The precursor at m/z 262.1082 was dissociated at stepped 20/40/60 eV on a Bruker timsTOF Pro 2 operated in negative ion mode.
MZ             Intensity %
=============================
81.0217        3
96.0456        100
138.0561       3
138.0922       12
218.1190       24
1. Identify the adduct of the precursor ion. [M-H]-
2. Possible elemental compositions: C14H17NO4 (-1.1 ppm), C9H17F4NO3 (+3.9 ppm), C15H18FNS (+4.1 ppm), C11H18FNO5 (-5.4 ppm), C12H16F3NO2 (+8.2 ppm); 15 CHNOPSFCl formulas within 10 ppm
3. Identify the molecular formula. C14H17NO4
4. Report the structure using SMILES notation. O=C(CC1CC=CCC1)NCc1ccc(C(=O)O)o1
